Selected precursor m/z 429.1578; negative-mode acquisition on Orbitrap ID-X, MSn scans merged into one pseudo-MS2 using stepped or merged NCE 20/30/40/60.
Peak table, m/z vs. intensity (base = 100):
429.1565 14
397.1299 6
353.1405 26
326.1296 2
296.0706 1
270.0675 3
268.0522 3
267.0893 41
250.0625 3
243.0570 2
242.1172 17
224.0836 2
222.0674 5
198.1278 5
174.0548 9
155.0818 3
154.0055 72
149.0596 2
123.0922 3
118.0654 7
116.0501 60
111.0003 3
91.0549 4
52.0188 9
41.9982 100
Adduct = [M-H]-
Formula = C23H27ClN2O4
Smiles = COC(=O)C(Cc1ccccc1)NC(=O)C(CC(C)C)NC(=O)c1ccc(Cl)cc1
